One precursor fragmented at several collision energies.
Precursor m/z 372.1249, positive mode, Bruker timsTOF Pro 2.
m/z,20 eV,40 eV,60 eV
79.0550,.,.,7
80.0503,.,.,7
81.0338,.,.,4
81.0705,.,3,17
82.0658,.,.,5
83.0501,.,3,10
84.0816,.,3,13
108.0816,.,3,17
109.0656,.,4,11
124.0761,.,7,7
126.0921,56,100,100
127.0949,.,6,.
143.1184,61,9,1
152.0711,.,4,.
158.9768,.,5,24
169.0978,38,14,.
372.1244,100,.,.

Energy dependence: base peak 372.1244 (C17H24Cl2N3O2+) at low CE -> 126.0921 (C7H12NO+) at high CE.
Q: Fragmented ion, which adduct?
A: [M+H]+
Q: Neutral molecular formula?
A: C17H23Cl2N3O2
Q: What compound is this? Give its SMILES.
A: CC(CNC(=O)N1CCCC(CC(N)=O)C1)c1c(Cl)cccc1Cl
